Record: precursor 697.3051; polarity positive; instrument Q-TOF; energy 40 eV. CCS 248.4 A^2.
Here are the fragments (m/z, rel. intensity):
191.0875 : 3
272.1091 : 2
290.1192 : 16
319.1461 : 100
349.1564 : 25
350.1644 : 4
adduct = [2M+H]+
neutral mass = 348.1485
formula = C18H21FN2O4
precursor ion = C36H43F2N4O8+
smiles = O=C(NCCc1cc(F)cc2c1OCOC2)C1CC(=O)N(C2CC2)C1
name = 1-cyclopropyl-N-[2-(6-fluoro-2,4-dihydro-1,3-benzodioxin-8-yl)ethyl]-5-oxopyrrolidine-3-carboxamide
